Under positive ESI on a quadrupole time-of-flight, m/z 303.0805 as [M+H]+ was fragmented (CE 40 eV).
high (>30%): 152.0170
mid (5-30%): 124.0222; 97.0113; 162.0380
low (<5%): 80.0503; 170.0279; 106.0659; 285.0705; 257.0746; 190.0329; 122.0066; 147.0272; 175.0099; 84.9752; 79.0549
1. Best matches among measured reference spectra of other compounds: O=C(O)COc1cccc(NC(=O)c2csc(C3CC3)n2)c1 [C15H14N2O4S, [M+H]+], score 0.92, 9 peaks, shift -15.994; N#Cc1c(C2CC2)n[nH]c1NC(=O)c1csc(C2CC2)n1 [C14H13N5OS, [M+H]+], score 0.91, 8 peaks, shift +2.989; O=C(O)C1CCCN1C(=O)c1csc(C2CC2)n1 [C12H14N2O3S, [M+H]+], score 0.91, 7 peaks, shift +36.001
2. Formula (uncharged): C15H14N2O3S
3. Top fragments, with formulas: 285.0705 C15H13N2O2S+; 152.0170 C7H6NOS+; 124.0222 C6H6NS+; 106.0659 C7H8N+
4. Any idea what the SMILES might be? O=C(O)Cc1cccc(NC(=O)c2csc(C3CC3)n2)c1
